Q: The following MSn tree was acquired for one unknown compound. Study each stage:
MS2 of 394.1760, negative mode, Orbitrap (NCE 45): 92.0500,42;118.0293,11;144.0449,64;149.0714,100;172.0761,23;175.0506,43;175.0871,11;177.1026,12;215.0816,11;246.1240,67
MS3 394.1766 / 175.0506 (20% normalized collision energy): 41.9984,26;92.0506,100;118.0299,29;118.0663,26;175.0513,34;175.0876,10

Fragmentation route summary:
C22H24N3O4-, minus C13H17NO2 gives C9H7N2O2-
{"adduct": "[M-H]-", "formula": "C22H25N3O4", "smiles": "CCOc1ccccc1C(=O)N1CCCC1C(=O)Nc1cccc(C(=O)NC)c1"}
